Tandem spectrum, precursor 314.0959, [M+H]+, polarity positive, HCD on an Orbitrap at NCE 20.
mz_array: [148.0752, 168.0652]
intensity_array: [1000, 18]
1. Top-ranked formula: C16H15N3O2S
2. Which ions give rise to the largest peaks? 148.0752 C9H10NO+
3. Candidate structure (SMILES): CN(C)c1ccc(C(=O)Nc2cc(-c3cccs3)no2)cc1
4. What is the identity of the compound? 4-(DIMETHYLAMINO)-N-[3-(THIOPHEN-2-YL)-1,2-OXAZOL-5-YL]BENZAMIDE
